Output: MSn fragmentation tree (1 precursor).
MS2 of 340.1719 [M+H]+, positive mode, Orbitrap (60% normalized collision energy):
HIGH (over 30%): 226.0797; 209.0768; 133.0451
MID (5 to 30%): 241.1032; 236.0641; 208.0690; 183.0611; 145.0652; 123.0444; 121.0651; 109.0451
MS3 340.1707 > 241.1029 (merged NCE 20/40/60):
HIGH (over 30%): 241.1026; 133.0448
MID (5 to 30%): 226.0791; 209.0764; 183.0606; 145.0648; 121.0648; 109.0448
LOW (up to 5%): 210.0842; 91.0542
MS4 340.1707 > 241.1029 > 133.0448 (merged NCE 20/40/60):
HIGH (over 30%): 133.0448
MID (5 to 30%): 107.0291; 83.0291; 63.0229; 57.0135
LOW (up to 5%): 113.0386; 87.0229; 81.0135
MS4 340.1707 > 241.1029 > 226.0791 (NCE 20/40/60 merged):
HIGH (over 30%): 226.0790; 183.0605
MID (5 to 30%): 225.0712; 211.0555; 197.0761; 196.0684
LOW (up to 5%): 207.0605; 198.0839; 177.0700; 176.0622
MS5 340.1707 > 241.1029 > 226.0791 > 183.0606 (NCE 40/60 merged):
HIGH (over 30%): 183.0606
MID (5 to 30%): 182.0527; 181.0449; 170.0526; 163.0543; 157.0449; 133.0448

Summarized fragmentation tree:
C21H23FNO2+ -(C5H9NO)-> C16H14FO+ -(C7H8O)-> C9H6F+
C21H23FNO2+ -(C5H9NO)-> C16H14FO+ -(CH3)-> C15H11FO+ -(C2H3O)-> C13H8F+
Formula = C21H22FNO2
Smiles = COc1ccc2c(c1)C(c1ccc(F)cc1)=C(CN1CCCC1)CO2
